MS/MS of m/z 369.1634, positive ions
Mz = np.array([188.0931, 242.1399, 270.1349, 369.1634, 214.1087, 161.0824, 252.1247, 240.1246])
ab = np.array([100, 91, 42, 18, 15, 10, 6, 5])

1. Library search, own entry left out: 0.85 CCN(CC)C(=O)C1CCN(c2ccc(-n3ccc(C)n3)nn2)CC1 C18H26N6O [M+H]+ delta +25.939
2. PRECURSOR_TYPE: [M+H]+
3. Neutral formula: C16H19F3N6O
4. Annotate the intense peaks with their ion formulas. 270.1349 C14H16N5O+; 242.1399 C13H16N5+; 214.1087 C11H12N5+; 188.0931 C9H10N5+; 161.0824 C8H9N4+
5. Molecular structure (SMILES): Cn1nccc1-c1ccc(N2CCC(C(=O)NCC(F)(F)F)CC2)nn1
6. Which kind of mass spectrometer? Orbitrap ID-X
7. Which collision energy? 45% (normalized)
